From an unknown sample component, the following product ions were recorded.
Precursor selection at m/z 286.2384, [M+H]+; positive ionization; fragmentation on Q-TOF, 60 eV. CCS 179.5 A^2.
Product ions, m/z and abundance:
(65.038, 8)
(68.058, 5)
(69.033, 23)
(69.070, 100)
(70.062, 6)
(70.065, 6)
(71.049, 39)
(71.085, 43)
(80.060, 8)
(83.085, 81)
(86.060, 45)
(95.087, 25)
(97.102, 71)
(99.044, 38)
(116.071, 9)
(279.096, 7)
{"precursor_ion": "C16H32NO3+", "formula": "C16H31NO3", "rdbe": "2", "smiles": "CCC(C)(C)C1CCC(NC(=O)C(C)(CO)CO)CC1"}
